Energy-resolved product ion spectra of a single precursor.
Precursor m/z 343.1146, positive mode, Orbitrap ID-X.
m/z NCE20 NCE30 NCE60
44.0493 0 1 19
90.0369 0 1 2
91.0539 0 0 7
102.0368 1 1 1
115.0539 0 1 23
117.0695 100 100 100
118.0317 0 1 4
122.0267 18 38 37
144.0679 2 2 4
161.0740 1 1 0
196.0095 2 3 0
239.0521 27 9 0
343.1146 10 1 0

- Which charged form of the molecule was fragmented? [M+H]+
- Write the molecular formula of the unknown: C15H22N2O3S2
- Which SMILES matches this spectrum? CN(CC(=O)N1CCSC(c2ccccc2)CC1)S(C)(=O)=O
